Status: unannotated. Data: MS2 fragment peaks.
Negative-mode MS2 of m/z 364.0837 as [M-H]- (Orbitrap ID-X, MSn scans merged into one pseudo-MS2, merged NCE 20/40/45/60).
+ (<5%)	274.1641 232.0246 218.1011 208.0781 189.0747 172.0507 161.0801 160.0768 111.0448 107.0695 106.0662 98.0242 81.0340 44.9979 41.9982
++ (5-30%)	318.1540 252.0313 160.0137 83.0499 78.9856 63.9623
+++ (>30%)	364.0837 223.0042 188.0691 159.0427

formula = C15H18F3NO4S
smiles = CS(=O)(=O)c1cc(CNC(=O)C2(O)CCCC2)cc(C(F)(F)F)c1
